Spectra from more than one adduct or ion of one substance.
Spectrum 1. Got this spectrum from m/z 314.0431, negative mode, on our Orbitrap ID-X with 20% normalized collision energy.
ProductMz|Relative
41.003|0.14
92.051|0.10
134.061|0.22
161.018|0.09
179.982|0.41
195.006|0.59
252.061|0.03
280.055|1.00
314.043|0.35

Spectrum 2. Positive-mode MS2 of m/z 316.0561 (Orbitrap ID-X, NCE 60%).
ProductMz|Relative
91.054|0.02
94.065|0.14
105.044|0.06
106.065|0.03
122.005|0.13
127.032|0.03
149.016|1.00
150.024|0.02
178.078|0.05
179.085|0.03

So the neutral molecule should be 315.0504 from 314.0431 as [M-H]-, 315.0488 from 316.0561 as [M+H]+.
State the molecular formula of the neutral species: C15H13N3OS2
Annotate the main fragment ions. from the [M-H]- precursor, 195.006 C8H7N2S2-; 179.982 C7H4N2S2-; 134.061 C8H8NO-; 92.051 C6H6N-; 41.003 C2HO-
Putative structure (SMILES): O=C(CSCc1ccc2nsnc2c1)Nc1ccccc1
